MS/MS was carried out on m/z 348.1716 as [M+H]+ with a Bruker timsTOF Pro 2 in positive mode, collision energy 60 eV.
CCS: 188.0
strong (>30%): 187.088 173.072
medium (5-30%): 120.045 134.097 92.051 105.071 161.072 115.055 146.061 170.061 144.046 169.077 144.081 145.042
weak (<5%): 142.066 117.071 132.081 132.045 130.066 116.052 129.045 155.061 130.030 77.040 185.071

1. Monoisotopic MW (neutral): 347.1634
2. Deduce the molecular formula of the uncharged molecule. C21H21N3O2
3. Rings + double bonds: 13
4. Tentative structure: O=C(CCCc1nc2ccccc2c(=O)[nH]1)N1CCc2ccccc2C1
